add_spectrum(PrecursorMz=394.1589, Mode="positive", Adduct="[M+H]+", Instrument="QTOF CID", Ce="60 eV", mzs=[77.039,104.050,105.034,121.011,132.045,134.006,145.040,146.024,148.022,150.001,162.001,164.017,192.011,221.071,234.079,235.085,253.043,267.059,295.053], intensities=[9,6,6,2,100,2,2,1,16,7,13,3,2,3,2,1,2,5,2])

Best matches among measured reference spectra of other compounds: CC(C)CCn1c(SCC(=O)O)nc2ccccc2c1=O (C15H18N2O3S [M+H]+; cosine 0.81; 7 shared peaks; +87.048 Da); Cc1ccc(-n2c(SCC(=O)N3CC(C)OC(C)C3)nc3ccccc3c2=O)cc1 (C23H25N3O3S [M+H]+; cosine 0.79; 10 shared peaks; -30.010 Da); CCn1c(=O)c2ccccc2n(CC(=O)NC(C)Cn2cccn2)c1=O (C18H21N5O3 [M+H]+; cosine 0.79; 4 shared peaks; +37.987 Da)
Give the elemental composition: C22H23N3O2S
Give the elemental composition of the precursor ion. C22H24N3O2S+
Telltale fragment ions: 77.039 = phenyl
Proposed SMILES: O=C(CSc1nc2ccccc2c(=O)n1-c1ccccc1)NC1CCCCC1
